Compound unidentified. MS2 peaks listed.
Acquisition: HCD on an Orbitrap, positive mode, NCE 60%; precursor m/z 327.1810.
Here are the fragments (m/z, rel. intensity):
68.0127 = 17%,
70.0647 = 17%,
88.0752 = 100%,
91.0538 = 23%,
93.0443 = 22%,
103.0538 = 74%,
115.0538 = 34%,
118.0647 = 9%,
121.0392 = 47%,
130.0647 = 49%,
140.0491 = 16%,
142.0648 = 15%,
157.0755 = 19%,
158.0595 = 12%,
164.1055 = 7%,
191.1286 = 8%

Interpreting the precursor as [M+H]+ gives M = 327.1810 - 1.0073, i.e. 326.1737 Da.
Formula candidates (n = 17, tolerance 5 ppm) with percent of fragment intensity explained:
C13H23ClN8 +0.9 ppm, 50%
C18H22N4O2 -1.7 ppm, 98%
C9H24FN8O2P -2.0 ppm, 45%
C11H19FN10O +3.0 ppm, 95%
C11H22N10S -3.8 ppm, 58%
Fragment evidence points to C18H22N4O2; deviation -1.7 ppm, 10 rings plus double bonds.
The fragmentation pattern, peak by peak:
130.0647 C9H8N+, loss of C9H15N3O2
121.0392 C6H5N2O+, loss of C12H18N2O
115.0538 C9H7+, loss of C9H16N4O2
103.0538 C8H7+, loss of C10H16N4O2
93.0443 C5H5N2+, loss of C13H18N2O2
91.0538 C7H7+, loss of C11H16N4O2; benzyl/tropylium
88.0752 C4H10NO+, loss of C14H13N3O
Substructures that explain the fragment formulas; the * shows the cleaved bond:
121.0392 *c1oc(CC)nc1C#N
103.0538 *CC(*)c1ccccc1
91.0538 *C(*)c1ccccc1
88.0752 *N1CCOCC1
Structure: CCc1nc(C#N)c(NCC(c2ccccc2)N2CCOCC2)o1 (C18H22N4O2).
